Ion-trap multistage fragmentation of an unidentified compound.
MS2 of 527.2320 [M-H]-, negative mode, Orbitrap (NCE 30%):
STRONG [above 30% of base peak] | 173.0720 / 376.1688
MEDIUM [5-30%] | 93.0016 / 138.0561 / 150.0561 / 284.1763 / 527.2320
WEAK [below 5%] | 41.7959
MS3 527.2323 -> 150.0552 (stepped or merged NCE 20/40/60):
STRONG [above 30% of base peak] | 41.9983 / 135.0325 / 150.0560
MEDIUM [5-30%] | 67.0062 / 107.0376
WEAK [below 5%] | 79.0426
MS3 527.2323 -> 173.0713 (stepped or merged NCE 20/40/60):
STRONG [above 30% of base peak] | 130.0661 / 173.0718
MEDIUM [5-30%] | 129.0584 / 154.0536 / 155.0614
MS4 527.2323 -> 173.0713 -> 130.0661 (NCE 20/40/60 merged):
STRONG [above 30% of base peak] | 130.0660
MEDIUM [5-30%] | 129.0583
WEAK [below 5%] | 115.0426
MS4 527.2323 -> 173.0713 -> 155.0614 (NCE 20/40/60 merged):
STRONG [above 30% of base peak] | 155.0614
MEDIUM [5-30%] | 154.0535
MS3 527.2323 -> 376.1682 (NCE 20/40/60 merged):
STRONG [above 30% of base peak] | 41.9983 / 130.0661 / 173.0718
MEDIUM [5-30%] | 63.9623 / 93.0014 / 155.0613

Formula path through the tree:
C27H35N4O5S- -(C19H27N3O3S)-> C8H8NO2-
C27H35N4O5S- -(C5H13NO2S)-> C22H22N3O3-
formula: C27H36N4O5S
class: Indolecarboxylic acids and derivatives
smiles: CCS(=O)(=O)N1CCC(C(C)n2c(C)c(C(=O)NCc3c(OC)cc(C)[nH]c3=O)c3ccccc32)CC1
